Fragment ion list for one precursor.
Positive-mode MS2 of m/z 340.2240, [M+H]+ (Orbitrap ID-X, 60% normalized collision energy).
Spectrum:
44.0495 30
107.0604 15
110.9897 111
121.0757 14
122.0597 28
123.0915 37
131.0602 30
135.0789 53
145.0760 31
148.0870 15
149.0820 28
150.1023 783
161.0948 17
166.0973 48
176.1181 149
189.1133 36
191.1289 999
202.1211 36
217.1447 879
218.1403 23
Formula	C18H25N7
Rdbe	10
Groups	piperazine, pyrrolidine, pyrimidine
Smiles	CCc1cc(N2CCN(c3nccc(N4CCCC4)n3)CC2)ncn1
